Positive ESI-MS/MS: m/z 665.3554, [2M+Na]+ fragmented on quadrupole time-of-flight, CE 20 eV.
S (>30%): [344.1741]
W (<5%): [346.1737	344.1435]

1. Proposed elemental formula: C20H23N3O
